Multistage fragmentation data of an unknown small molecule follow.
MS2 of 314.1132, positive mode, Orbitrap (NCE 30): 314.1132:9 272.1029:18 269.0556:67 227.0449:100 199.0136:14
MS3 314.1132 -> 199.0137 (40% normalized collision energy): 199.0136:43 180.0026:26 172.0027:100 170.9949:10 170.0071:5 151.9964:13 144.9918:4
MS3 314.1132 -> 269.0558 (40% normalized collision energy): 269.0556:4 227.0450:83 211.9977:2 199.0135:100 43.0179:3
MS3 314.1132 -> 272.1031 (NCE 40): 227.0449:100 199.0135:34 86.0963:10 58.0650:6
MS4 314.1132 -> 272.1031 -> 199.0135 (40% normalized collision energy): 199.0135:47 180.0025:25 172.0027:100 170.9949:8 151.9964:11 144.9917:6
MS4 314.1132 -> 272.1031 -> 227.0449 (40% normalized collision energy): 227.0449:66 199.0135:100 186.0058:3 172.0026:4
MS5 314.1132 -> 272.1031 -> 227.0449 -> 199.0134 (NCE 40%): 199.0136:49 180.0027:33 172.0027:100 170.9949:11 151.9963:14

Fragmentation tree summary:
C14H18F2N3OS+ -(C6H13NO)-> C8H5F2N2S+
C14H18F2N3OS+ -(C2H7N)-> C12H11F2N2OS+
C14H18F2N3OS+ -(C2H2O)-> C12H16F2N3S+ -(C4H11N)-> C8H5F2N2S+
C14H18F2N3OS+ -(C2H2O)-> C12H16F2N3S+ -(C2H7N)-> C10H9F2N2S+ -(C2H4)-> C8H5F2N2S+
Q: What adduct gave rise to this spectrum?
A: [M+H]+
Q: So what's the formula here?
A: C14H17F2N3OS
Q: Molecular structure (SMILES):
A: CC(=O)N(CCCN(C)C)c1nc2c(F)cc(F)cc2s1
